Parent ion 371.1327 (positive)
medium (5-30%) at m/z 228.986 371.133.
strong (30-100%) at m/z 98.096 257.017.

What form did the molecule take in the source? [M+H]+. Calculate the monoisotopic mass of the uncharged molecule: 370.1256. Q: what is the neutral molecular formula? C17H27BrN2O2. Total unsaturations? 5. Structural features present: secondary amine, benzene ring, piperidine, aryl bromide. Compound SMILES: CCOc1cc(CNCC2CCNCC2)cc(Br)c1OCC. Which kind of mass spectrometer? Orbitrap ID-X. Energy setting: NCE 20%.
